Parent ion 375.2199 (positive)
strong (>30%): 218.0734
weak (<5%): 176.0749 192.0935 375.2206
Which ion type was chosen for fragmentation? [M+H]+
Computed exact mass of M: 374.2118
Deduce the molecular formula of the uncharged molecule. C20H27FN4O2
Annotated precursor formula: C20H28FN4O2+
Which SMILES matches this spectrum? C1CCCCC1C(CCO)NC(=O)NCc1ccc(-n2ccnc2)c(F)c1
Which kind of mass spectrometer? Bruker timsTOF Pro 2
Which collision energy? 40 eV
CCS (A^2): 194.9
